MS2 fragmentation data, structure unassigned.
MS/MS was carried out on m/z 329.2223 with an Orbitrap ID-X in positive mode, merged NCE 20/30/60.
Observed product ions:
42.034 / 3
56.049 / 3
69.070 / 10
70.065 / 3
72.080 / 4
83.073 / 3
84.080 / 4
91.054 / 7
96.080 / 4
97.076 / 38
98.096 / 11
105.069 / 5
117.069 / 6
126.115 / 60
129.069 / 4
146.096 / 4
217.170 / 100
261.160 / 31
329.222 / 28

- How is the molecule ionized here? [M+H]+
- Formula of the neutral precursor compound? C20H28N2O2
- Detected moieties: tertiary amine; carbamate; benzene ring; piperazine
- Top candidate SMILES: O=C(OC1CCCC1)N1CCN(C2CC2)CC1Cc1ccccc1
